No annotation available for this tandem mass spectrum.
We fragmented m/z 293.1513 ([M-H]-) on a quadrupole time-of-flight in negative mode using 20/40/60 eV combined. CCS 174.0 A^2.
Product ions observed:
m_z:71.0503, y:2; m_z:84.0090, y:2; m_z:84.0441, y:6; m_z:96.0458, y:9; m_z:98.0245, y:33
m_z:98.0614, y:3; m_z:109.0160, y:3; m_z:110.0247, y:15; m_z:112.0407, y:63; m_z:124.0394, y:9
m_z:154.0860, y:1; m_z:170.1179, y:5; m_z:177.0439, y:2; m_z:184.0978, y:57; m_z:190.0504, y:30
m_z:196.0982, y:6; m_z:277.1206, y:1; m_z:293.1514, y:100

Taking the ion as [M-H]-, the neutral mass is 293.1513 + 1.0073 = 294.1586 Da.
With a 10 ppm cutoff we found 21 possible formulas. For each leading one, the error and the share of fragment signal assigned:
C8H22N8O2S -0.2 ppm, 99%
C15H22N2O4 +2.1 ppm, 99%
C10H23ClN6O2 +5.0 ppm, 93%
C9H23N6O3P +5.6 ppm, 99%
C8H19FN8O3 +7.3 ppm, 99%
Equal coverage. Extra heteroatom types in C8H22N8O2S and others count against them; C15H22N2O4 stands (+2.1 ppm, RDBE 6).
Key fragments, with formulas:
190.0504 C10H8NO3-, loss of C5H13NO
184.0978 C9H14NO3-, loss of C6H7NO
112.0407 C5H6NO2-, loss of C10H15NO2
110.0247 C5H4NO2-, loss of C10H17NO2
98.0245 C4H4NO2-, loss of C11H17NO2
For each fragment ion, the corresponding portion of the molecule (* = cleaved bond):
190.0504 *C(=O)C1CC(=O)N(Cc2ccco2)C1
184.0978 *C(=O)CC(*)C(=O)NCC(C)(O)CC
112.0407 *C(=O)C1CC(=O)N(*)C1
110.0247 *C(=O)C1CC(=O)N(*)C1
Matched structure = 1-[(furan-2-yl)methyl]-N-(2-hydroxy-2-methylbutyl)-5-oxopyrrolidine-3-carboxamide, C15H22N2O4, N(CC(C)(O)CC)C(=O)C1CC(=O)N(Cc2ccco2)C1
